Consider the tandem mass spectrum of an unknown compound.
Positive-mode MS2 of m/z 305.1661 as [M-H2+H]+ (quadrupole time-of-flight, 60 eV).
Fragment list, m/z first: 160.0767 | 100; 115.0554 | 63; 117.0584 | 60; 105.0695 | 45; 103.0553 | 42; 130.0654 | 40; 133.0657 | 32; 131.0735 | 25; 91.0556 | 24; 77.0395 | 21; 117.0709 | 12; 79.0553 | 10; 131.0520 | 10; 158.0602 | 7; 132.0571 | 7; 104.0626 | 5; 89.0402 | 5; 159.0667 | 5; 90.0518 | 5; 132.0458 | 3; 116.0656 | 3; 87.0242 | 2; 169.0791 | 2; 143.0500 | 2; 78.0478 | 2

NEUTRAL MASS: 306.1732
FRAGMENTS: 160.0767 C10H10NO+, 117.0584 C8H7N+, 115.0554 C9H7+
FORMULA: C20H22N2O
GROUPS: amide; secondary amine; benzene ring; pyrrolidine
NAME: 8-(3-phenylpyrrolidine-1-carbonyl)-1,2,3,4-tetrahydroisoquinoline
SMILES: C1(c2ccccc2)CCN(C(=O)c2cccc3c2CNCC3)C1
